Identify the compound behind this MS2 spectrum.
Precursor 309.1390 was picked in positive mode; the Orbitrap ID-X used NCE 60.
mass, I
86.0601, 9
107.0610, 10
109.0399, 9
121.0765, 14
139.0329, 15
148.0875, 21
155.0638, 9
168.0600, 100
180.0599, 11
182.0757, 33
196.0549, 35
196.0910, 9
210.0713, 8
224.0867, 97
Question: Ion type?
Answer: [M+H]+
Question: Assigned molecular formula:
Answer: C14H20N4O2S
Question: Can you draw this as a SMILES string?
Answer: CSc1nc(C)cc(N2CCOC(C(=O)NC3CC3)C2)n1
